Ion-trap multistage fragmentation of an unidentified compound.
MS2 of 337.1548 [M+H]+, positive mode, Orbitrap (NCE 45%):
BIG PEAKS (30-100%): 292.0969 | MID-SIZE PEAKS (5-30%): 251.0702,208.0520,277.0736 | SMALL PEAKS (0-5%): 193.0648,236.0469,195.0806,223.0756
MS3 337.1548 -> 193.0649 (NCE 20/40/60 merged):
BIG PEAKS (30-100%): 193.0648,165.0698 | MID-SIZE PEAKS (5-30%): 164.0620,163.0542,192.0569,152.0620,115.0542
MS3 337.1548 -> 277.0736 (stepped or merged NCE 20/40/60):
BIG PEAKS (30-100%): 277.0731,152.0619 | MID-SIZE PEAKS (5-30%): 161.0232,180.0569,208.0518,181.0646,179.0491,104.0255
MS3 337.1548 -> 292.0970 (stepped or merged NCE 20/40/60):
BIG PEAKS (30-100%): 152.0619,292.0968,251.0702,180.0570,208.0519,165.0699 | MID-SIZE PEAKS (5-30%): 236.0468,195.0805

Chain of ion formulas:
C20H21N2O3+ -(C6H12N2O2)-> C14H9O+
C20H21N2O3+ -(C3H10N)-> C17H11NO3+
C20H21N2O3+ -(C2H7N)-> C18H14NO3+
Assigned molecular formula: C20H20N2O3. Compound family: Organooxygen compounds / Carbonyl compounds. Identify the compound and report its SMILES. COc1ccc2occ(C(=O)c3ccc(N=C(C)N(C)C)cc3)c2c1.
